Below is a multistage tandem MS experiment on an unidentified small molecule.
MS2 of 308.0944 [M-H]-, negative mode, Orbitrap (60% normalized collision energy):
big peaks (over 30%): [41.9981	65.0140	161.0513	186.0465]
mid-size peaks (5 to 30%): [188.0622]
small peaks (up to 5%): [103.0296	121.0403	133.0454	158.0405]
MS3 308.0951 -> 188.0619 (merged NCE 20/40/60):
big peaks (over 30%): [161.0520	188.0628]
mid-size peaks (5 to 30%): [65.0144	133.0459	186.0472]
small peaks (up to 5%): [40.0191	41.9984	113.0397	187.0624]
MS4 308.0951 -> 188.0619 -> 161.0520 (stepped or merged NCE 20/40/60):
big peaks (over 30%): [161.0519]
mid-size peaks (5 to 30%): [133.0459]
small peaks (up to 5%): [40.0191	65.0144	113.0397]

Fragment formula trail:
C16H11FN5O- -(C6H4N2O)-> C10H7FN3- -(CHN)-> C9H6FN2-
formula: C16H12FN5O
smiles: O=C(NN=Cc1cn[nH]c1-c1ccc(F)cc1)c1ccncc1
